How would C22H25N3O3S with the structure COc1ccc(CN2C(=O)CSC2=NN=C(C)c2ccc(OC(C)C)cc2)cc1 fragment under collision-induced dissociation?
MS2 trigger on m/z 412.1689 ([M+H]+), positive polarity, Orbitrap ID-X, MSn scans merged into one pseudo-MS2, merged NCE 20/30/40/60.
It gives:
MZ: 412.1694 121.0647 106.0414 95.0492 91.0542 78.0464 77.0386 65.0385 52.0308 51.0230
RelativeIntensity: 0.045 1.000 0.041 0.063 0.168 0.462 0.151 0.060 0.039 0.063
